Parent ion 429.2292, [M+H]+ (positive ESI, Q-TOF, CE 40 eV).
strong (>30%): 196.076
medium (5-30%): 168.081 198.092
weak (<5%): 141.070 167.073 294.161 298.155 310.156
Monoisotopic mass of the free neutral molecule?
428.2212
Which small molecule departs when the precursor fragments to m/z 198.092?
C13H17N3O
Best-fit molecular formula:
C26H28N4O2
Annotated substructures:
amide; tertiary amine; benzene ring; pyridine; piperazine
Propose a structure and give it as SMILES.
Cc1nc(-c2ccccc2)ccc1C(=O)N1CCN(CC(=O)NCc2ccccc2)CC1
